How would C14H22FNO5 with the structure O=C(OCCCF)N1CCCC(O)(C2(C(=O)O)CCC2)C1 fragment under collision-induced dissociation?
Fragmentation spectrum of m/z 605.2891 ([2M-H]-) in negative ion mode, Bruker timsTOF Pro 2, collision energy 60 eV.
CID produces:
MID [5 to 30%]:
71.016 [C3H3O2-] 180.104
HIGH [over 30%]:
99.047 [C5H7O2-]
Collision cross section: 234.8
